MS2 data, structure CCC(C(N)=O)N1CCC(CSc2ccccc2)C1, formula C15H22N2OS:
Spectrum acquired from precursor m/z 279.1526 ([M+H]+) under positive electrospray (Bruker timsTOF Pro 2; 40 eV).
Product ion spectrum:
m/z,int,Ion
234.1317,1.00,C14H20NS+
110.0975,0.83,C7H12N+
163.0584,0.22,C10H11S+
135.0271,0.21,C8H7S+
124.1132,0.17,C8H14N+
96.0818,0.10,C6H10N+
130.0784,0.09,
123.0271,0.08,C7H7S+
177.0744,0.06,C11H13S+
82.0663,0.05,C5H8N+
83.0739,0.05,C5H9N+
149.0433,0.05,C9H9S+
129.0708,0.04,
84.0814,0.02,C5H10N+
